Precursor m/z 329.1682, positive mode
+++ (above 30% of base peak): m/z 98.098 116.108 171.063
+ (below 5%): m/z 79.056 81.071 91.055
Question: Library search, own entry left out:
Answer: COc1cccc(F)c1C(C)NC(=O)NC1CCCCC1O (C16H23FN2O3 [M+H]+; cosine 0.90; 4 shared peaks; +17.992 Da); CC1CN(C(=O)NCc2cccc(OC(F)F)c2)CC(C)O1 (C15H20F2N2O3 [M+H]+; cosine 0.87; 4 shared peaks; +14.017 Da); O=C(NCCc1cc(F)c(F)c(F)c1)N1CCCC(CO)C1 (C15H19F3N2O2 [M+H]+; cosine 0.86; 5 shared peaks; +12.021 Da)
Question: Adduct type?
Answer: [M+H]+
Question: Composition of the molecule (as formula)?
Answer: C16H22F2N2O3
Question: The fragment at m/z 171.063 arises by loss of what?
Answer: C7H14N2O2
Question: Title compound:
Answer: N-{[3-(2,2-difluoroethoxy)phenyl]methyl}-2,6-dimethylmorpholine-4-carboxamide
Question: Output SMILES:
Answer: CC1CN(C(=O)NCc2cccc(OCC(F)F)c2)CC(C)O1
Question: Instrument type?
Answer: Bruker timsTOF Pro 2
Question: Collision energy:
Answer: 40 eV
Question: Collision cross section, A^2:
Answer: 179.2
